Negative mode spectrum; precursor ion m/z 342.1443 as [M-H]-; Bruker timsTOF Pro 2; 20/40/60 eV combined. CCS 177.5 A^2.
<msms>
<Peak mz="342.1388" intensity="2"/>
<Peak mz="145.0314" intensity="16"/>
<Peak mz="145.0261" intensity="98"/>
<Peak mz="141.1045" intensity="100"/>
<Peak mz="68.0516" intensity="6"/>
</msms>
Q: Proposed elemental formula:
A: C16H20F3N3O2
Q: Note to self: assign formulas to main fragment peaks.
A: 145.0261 C7H4F3-, 141.1045 C7H13N2O-, 68.0516 C4H6N-
Q: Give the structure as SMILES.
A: CC(=O)N1CCCN(C(=O)NCCc2cc(F)c(F)c(F)c2)CC1
